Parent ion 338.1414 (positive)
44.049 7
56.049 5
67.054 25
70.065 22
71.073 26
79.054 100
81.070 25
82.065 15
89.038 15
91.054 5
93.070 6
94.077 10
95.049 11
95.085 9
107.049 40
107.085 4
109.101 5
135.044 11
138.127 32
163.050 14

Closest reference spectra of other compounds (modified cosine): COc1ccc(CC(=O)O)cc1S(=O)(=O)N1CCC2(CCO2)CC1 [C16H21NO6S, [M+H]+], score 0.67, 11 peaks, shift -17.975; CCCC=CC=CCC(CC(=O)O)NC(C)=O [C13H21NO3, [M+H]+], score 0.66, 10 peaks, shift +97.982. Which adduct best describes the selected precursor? [M+H]+. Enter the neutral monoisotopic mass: 337.1348. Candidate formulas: C12H21ClF5N3 (-0.9 ppm), C11H24N5O3PS (+1.1 ppm), C17H23NO4S (-1.9 ppm), C13H16F5N5 (+4.6 ppm); 25 CHNOPSFCl formulas within 5 ppm. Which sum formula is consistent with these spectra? C17H23NO4S. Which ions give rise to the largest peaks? 138.127 C9H16N+; 107.049 C7H7O+; 79.054 C6H7+. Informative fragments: 70.065 = pyrrolinium (proline/pyrrolidine immonium). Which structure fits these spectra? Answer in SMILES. C1CCC(C2CCN(S(=O)(=O)c3cccc(CC(=O)O)c3)C2)C1. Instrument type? Orbitrap ID-X. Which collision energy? NCE 60%.
